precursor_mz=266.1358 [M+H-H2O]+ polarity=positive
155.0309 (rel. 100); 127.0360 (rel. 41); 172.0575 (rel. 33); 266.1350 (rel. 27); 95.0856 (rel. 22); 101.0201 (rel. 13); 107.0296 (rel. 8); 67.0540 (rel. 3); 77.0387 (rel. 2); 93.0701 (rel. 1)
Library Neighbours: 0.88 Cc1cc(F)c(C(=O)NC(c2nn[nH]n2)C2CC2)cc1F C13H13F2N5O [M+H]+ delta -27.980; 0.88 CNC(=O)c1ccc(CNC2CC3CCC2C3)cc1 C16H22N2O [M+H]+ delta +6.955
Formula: C15H19F2NO2
Fragments: 172.0575 C8H8F2NO+, 155.0309 C8H5F2O+, 127.0360 C7H5F2+, 107.0296 C7H4F+, 95.0856 C7H11+, 67.0540 C5H7+
Groups: amide, alcohol, benzene ring, aryl fluoride
Smiles: Cc1cc(C(=O)NC2CCCC2(C)CO)c(F)cc1F
Name: 2,4-difluoro-N-[2-(hydroxymethyl)-2-methylcyclopentyl]-5-methylbenzamide
Instrument: Bruker timsTOF Pro 2
Collision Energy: stepped 20/40/60 eV
Ccs: 157.5
